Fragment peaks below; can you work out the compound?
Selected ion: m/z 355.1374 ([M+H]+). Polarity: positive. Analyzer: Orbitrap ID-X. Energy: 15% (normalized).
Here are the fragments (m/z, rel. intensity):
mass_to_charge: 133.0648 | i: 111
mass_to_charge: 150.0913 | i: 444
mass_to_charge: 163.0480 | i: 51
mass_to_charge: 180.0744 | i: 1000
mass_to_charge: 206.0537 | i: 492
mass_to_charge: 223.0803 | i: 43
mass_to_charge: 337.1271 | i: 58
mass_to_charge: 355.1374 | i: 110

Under [M+H]+, neutral M equals 355.1374 - 1.0073 = 354.1301 Da.
Candidates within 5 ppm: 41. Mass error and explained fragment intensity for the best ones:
C14H14N10O2 0.0 ppm, 100%
C16H17F3N4O2 -0.7 ppm, 100%
C14H22N6OS2 +1.3 ppm, 100%
C13H18N6O6 +3.8 ppm, 100%
Both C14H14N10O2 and C16H17F3N4O2 rationalize the MS/MS pattern to the same extent, and the correct formula is C16H17F3N4O2 (-0.7 ppm, RDBE 9).
Working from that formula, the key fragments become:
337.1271 C16H16F3N4O+, loss of water (H2O)
223.0803 C7H10F3N4O+, loss of C9H8O
206.0537 C7H7F3N3O+, loss of C9H11NO
180.0744 C6H9F3N3+, loss of C10H9NO2
163.0480 C6H6F3N2+, loss of C10H12N2O2
150.0913 C9H12NO+, loss of C7H6F3N3O
133.0648 C9H9O+, loss of C7H9F3N4O
Parts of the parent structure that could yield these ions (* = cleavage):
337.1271 *C1Cc2ccccc2C1NC(=O)NCc1nccn1CC(F)(F)F
223.0803 *NC(=O)NCc1nccn1CC(F)(F)F
206.0537 *C(=O)NCc1nccn1CC(F)(F)F
180.0744 *NCc1nccn1CC(F)(F)F
Formula C16H17F3N4O2 - structure O=C(NCc1nccn1CC(F)(F)F)NC1c2ccccc2CC1O.
